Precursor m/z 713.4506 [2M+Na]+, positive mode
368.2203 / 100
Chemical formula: C21H31NO3. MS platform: Bruker timsTOF Pro 2. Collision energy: 20 eV. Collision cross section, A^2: 266.2.
